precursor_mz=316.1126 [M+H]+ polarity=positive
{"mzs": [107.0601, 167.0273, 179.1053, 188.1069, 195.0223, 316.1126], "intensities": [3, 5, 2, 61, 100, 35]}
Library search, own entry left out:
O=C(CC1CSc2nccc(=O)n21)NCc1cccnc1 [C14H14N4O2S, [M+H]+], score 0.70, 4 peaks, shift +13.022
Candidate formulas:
C10H23Cl2N5S (+0.6 ppm), C21H14FNO (-2.0 ppm), C16H17N3O2S (+3.7 ppm), C15H19ClFNO3 (+5.0 ppm); 23 CHNOPSFCl formulas within 5 ppm
Q: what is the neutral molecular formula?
C16H17N3O2S
Peak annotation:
195.0223 C8H7N2O2S+, 188.1069 C12H14NO+, 167.0273 C7H7N2OS+
Neutral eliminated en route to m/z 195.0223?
C8H11N
What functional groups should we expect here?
amide; thioether; benzene ring; pyrimidine
Q: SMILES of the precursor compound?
Cc1cccc(C)c1NC(=O)CC1CSc2nccc(=O)n21
Instrument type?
Orbitrap ID-X
Energy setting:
20% (normalized)
